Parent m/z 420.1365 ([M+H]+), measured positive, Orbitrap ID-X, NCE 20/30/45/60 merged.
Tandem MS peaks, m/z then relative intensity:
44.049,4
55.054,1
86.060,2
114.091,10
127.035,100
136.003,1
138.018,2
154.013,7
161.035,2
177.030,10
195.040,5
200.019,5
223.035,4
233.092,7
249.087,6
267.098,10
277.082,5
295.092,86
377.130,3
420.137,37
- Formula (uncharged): C20H19F2N3O5
- Top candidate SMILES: CC1CCOC2Cn3cc(C(=O)NCc4ccc(F)cc4F)c(=O)c(O)c3C(=O)N12
- Compound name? Dolutegravir
